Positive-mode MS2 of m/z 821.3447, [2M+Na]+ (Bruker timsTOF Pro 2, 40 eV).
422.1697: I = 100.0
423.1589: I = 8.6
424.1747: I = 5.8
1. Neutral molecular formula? C21H25N3O5
